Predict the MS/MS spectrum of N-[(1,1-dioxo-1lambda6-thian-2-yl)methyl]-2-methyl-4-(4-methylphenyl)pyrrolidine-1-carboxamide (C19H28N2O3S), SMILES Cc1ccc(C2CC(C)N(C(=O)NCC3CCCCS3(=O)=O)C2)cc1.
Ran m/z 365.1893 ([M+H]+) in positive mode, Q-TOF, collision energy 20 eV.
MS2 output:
[105.0703,2]; [119.0496,7]; [159.1177,50]; [160.0767,8]; [176.1440,7]; [202.1235,100]; [365.1907,87]
Collision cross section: 191.3
